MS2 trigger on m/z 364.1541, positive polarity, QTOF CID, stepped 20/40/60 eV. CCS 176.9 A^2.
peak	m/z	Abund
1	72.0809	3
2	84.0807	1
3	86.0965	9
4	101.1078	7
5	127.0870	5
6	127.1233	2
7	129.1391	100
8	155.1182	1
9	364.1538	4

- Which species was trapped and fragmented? [M+H]+
- Possible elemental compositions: C17H22ClN5O2 (+1.7 ppm), C19H22FNO5 (-3.8 ppm), C10H18F5N7O2 (+7.2 ppm), C12H24F3N3O4S (+7.9 ppm), C12H20ClF2N9 (-8.3 ppm); 79 CHNOPSFCl formulas within 10 ppm
- Which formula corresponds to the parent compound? C17H22ClN5O2
- Rings/DBs: 9
- List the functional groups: tertiary amine; urea; benzene ring; aryl chloride
- What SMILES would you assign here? c1(Cl)cccc(-c2noc(CNC(=O)N3CCCN(CC)CC3)n2)c1
